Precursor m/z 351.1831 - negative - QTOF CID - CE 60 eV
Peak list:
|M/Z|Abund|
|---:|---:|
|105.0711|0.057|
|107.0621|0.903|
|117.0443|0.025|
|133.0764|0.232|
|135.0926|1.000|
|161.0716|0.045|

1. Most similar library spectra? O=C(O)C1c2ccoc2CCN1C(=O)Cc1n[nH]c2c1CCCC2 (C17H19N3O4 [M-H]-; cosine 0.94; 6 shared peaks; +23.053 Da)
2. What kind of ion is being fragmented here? [M-H]-
3. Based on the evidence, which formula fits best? C20H24N4O2
4. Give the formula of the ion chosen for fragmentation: C20H23N4O2-
5. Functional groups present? amide, lactam, benzene ring, pyrazole
6. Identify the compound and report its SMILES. c1ccc(CN2CCC(NC(=O)Cc3n[nH]c4c3CCCC4)C2=O)cc1
7. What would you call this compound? N-(1-benzyl-2-oxopyrrolidin-3-yl)-2-(4,5,6,7-tetrahydro-1H-indazol-3-yl)acetamide
